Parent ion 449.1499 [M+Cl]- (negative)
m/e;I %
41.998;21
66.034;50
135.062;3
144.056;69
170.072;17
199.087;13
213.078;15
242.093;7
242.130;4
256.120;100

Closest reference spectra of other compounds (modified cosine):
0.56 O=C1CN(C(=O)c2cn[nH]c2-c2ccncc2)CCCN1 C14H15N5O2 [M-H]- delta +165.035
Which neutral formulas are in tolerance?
C23H22N6O2 (+0.2 ppm), C13H31N6O5PS (-2.2 ppm), C14H28ClFN6O5 (+2.7 ppm); 65 CHNOPSFCl formulas within 5 ppm
What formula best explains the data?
C23H22N6O2
Main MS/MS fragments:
256.120 C13H14N5O-; 144.056 C8H6N3-; 66.034 C4H4N-
Diagnostic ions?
41.998 = cyanate
Compute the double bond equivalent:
16
Write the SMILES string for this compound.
O=C(Cc1c[nH]c2ccccc12)N1CCN(C(=O)c2cc(-c3ccncc3)n[nH]2)CC1
Record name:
2-(1H-INDOL-3-YL)-1-{4-[5-(PYRIDIN-4-YL)-1H-PYRAZOLE-3-CARBONYL]PIPERAZIN-1-YL}ETHAN-1-ONE
MS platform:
Orbitrap ID-X
Which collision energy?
NCE 60
